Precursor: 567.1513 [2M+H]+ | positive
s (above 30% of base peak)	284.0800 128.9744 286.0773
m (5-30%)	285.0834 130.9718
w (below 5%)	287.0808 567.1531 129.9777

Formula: C12H14ClN3O3
Fragments: 284.0800 C12H15ClN3O3+, 128.9744 C5H2ClO2+
Smiles: CN1C(=O)NC2CN(C(=O)c3ccoc3Cl)CCC21
Instrument: Bruker timsTOF Pro 2
Collision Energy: stepped 20/40/60 eV
Ccs: 217.1
